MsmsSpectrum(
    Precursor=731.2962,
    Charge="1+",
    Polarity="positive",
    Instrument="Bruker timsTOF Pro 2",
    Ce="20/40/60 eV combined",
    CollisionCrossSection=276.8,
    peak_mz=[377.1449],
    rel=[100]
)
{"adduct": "[2M+Na]+", "formula": "C16H26N4OS2", "precursor_ion": "C32H52N8NaO2S4+", "name": "N-cyclohexyl-2-{[5-(cyclopropylamino)-1,3,4-thiadiazol-2-yl]sulfanyl}-N-(propan-2-yl)acetamide", "smiles": "CC(C)N(C(=O)CSc1nnc(NC2CC2)s1)C1CCCCC1"}
